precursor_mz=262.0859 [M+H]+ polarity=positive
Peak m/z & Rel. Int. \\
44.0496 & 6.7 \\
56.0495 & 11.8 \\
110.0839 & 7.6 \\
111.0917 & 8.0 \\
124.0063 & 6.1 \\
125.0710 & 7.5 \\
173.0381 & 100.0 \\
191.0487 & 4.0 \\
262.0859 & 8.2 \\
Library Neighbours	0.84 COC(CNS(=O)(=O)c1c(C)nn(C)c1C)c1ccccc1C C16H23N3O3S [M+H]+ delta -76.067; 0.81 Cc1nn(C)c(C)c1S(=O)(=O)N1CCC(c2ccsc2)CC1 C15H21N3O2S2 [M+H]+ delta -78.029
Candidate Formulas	C7H9F2N7O2 (+0.2 ppm), C9H15N3O4S (+1.1 ppm), C17H11NO2 (-1.4 ppm), C10H11N7S (-4.0 ppm); 15 CHNOPSFCl formulas within 5 ppm
Formula	C9H15N3O4S
Fragments	173.0381 C6H9N2O2S+; 111.0917 C6H11N2+; 56.0495 C3H6N+
Smiles	Cc1nn(C)c(C)c1S(=O)(=O)N(C)CC(=O)O
Instrument	Orbitrap ID-X
Collision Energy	NCE 30
